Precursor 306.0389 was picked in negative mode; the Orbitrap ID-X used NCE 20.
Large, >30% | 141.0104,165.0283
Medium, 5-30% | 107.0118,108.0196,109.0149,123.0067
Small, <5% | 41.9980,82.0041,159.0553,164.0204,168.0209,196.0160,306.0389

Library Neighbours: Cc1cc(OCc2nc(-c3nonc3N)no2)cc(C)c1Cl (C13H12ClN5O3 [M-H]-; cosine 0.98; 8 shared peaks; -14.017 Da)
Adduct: [M-H]-
Formula: C12H10ClN5O3
Groups: benzene ring, aryl chloride
Smiles: Cc1cc(Cl)ccc1OCc1nc(-c2nonc2N)no1
